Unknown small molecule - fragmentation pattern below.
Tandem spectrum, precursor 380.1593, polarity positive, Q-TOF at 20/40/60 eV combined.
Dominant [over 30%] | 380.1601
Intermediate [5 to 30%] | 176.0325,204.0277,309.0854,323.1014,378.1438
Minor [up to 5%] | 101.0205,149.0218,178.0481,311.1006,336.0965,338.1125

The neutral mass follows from [M+H]+ as 380.1593 - 1.0073 = 379.1520 Da.
Mass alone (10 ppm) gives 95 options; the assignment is C19H20F3N3O2, error +3.3 ppm, RDBE 10.
The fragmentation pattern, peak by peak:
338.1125 C16H15F3N3O2+, loss of propene (C3H6)
323.1014 C16H14F3N2O2+, loss of C3H7N
309.0854 C15H12F3N2O2+, loss of C4H9N
204.0277 C8H5F3NO2+, loss of C11H16N2
176.0325 C7H5F3NO+, loss of C12H16N2O
These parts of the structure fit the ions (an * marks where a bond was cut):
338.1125 *N1Cc2cccc(NC(=O)c3ccnc(OCC(F)(F)F)c3)c2C1
323.1014 *Cc1cccc(NC(=O)c2ccnc(OCC(F)(F)F)c2)c1C*
204.0277 *C(=O)c1ccnc(OCC(F)(F)F)c1
176.0325 *c1ccnc(OCC(F)(F)F)c1
The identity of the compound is CCCN1Cc2cccc(NC(=O)c3ccnc(OCC(F)(F)F)c3)c2C1, formula C19H20F3N3O2.
